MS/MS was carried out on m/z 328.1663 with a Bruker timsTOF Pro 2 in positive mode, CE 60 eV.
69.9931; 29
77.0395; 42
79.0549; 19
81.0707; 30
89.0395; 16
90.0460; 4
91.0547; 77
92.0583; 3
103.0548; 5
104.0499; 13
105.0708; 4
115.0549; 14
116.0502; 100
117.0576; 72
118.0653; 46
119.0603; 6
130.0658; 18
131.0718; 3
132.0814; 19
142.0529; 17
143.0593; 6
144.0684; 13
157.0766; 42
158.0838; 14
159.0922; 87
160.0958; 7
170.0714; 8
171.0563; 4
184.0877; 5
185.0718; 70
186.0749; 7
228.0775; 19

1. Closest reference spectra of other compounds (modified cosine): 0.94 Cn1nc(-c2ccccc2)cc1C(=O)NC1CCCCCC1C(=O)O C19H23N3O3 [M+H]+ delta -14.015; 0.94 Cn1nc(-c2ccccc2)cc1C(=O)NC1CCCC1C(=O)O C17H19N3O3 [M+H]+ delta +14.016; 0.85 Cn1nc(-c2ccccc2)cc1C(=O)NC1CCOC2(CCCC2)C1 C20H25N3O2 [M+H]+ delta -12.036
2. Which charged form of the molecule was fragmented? [M+H]+
3. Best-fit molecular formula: C18H21N3O3
4. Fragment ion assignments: 185.0718 C11H9N2O+; 159.0922 C10H11N2+; 91.0547 C7H7+
5. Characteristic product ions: 77.0395 = phenyl
6. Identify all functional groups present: carboxylic acid, amide, benzene ring, pyrazole
7. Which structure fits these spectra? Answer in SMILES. Cn1nc(-c2ccccc2)cc1C(=O)NC1CCCCC1C(=O)O
